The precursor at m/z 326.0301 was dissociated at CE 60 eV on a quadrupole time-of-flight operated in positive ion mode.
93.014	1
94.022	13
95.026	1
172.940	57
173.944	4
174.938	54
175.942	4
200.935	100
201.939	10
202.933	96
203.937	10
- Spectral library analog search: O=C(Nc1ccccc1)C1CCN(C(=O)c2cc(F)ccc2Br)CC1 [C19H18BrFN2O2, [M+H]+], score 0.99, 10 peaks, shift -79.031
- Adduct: [M+H]+
- Molecular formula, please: C13H13BrFN3O
- Fragment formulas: 200.935 C7H3BrFO+; 172.940 C6H3BrF+; 94.022 C6H3F+
- Moieties: amide; benzene ring; imidazole; aryl fluoride; aryl bromide
- Structure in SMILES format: O=C(NCCCn1ccnc1)c1ccc(F)cc1Br
